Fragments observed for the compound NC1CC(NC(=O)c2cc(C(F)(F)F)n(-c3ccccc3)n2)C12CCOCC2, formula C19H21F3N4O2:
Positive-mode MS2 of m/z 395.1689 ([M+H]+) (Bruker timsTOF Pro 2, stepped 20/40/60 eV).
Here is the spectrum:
# S (30-100%)
239.0433; 395.1693
# M (5-30%)
77.0385; 93.0700; 95.0856; 105.0702; 123.0808; 142.0530; 219.0367; 256.0695; 378.1420
# W (0-5%)
79.0542; 91.0543; 191.0421; 268.0691; 348.1312
Ion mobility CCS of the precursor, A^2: 196.6
